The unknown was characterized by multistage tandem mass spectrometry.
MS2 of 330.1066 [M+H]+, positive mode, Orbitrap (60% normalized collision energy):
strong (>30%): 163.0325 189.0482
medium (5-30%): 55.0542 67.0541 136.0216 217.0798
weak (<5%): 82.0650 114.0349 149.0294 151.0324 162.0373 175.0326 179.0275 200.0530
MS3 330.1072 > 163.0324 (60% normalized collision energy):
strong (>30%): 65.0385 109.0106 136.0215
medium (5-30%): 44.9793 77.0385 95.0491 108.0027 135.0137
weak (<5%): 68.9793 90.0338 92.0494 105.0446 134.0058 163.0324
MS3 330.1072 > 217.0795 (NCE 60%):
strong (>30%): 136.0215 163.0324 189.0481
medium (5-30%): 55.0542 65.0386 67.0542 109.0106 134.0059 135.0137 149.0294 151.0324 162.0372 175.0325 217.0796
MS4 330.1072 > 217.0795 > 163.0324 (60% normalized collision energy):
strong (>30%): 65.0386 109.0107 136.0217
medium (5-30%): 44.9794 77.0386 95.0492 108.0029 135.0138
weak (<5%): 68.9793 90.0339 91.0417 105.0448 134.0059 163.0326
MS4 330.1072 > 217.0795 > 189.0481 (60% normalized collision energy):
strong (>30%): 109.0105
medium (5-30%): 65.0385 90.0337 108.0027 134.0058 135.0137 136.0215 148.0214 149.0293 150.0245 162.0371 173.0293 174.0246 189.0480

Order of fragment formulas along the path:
C17H17FN3OS+ -(C9H10FNO)-> C8H7N2S+
C17H17FN3OS+ -(C5H4FNO)-> C12H13N2S+ -(C4H6)-> C8H7N2S+
C17H17FN3OS+ -(C5H4FNO)-> C12H13N2S+ -(C2H4)-> C10H9N2S+
What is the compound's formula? C17H16FN3OS. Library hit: 2-(3-{[(5-fluoropyridin-2-yl)oxy]methyl}pyrrolidin-1-yl)-1,3-benzothiazole. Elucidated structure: Fc1ccc(OCC2CCN(c3nc4ccccc4s3)C2)nc1.
